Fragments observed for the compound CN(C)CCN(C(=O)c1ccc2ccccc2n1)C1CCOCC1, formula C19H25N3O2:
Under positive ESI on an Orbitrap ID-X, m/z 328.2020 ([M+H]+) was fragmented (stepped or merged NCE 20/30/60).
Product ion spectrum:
    43.018 : 0.03 C2H3O+
    55.054 : 0.06 C4H7+
    57.070 : 0.03 C4H9+
    67.054 : 0.06 C5H7+
    72.081 : 0.07 C4H10N+
    128.049 : 0.04 C9H6N+
    146.060 : 0.32
    155.060 : 0.17 C10H7N2+
    174.055 : 0.04
    199.086 : 0.44 C12H11N2O+
    283.144 : 1.00 C17H19N2O2+
    328.201 : 0.19 C19H26N3O2+
